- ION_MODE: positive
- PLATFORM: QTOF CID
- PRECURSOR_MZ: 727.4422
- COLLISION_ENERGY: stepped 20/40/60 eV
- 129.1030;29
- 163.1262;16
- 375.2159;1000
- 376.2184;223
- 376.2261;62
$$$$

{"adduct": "[2M+Na]+", "formula": "C21H28N4O", "precursor_ion": "C42H56N8NaO2+", "groups": "lactam; tertiary amine; benzene ring; pyridine", "smiles": "CC(C)N(C)c1ccc(CN2CCNC(=O)CC2c2ccccc2)cn1"}
